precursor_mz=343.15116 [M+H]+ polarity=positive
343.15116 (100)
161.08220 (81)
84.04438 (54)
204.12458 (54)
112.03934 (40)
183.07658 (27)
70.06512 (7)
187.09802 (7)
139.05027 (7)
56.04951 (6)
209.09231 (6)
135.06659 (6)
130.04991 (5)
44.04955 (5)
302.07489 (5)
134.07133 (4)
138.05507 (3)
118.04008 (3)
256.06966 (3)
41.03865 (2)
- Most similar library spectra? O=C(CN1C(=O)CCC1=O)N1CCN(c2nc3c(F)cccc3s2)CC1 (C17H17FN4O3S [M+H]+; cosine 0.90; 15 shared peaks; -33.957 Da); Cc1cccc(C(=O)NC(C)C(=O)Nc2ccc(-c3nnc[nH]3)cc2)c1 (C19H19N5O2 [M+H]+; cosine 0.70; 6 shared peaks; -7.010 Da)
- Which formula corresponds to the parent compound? C16H18N6O3
- Assigned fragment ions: 204.12458 C10H14N5+, 183.07658 C8H11N2O3+, 161.08220 C8H9N4+, 112.03934 C5H6NO2+, 84.04438 C4H6NO+
- Which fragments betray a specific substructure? 70.06512 = pyrrolinium (proline/pyrrolidine immonium)
- Predicted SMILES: C1CN(c2ncnc3[nH]ccc23)CCN1C(=O)CN1C(=O)CCC1=O
- MS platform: Orbitrap ID-X
- Collision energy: NCE 20/45/60 merged
